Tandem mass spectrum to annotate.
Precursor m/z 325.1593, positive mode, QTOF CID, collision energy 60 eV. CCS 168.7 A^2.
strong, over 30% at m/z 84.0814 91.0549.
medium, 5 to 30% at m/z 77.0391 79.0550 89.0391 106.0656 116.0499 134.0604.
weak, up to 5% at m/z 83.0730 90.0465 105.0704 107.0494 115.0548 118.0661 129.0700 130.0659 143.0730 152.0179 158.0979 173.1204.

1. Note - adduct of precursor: [M+H]+
2. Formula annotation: C16H24N2O3S
3. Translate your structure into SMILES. CCCC(=O)NCc1cccc(S(=O)(=O)N2CCCCC2)c1
